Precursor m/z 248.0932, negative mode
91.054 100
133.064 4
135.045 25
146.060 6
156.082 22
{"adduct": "[M-H]-", "formula": "C13H15NO4", "precursor_ion": "C13H14NO4-", "smiles": "Cc1cccc(C(=O)N2CCOCC2C(=O)O)c1", "instrument": "Bruker timsTOF Pro 2", "collision_energy": "60 eV"}
